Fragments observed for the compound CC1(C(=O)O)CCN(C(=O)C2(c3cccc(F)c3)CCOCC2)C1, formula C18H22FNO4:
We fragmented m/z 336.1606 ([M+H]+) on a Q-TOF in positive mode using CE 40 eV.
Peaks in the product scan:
ProductMz = 109.045; 123.061; 135.061; 146.053; 149.077; 151.093; 161.077; 179.088
Height = 68; 29; 38; 19; 100; 8; 56; 40
assignment = C7H6F+; C8H8F+; C9H8F+; C10H7F+; C10H10F+; C10H12F+; C11H10F+; C11H12FO+
Collision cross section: 169.4
